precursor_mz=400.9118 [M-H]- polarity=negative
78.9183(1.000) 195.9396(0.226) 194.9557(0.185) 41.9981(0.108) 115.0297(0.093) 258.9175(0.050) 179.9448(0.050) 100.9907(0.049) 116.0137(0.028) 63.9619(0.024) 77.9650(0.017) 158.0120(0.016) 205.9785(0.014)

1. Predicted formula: C12H8BrClN4O3S
2. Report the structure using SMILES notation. N#Cc1cc(Br)cc(S(=O)(=O)NC(=O)Cn2cc(Cl)cn2)c1
3. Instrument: Orbitrap ID-X
4. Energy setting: NCE 60%
